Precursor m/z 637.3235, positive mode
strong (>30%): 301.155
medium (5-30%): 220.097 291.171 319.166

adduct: [2M+H]+
formula: C17H22N2O4
smiles: CC(C)C1C(=O)NCCN1C(=O)CCc1ccc(C(=O)O)cc1
instrument: Bruker timsTOF Pro 2
collision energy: 40 eV
ccs: 238.3
